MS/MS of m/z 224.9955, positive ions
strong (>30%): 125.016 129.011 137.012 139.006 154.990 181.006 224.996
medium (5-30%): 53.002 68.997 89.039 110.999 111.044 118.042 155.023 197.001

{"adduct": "[M+H]+", "neutral_mass": "223.9876", "formula": "C10H5ClO4", "fragments": "197.001 C9H6ClO3+, 181.006 C9H6ClO2+, 125.016 C7H6Cl+, 118.042 C8H6O+", "smiles": "c1(Cl)ccc2c(=O)cc(C(=O)O)oc2c1", "instrument": "Orbitrap ID-X", "collision_energy": "NCE 45%"}
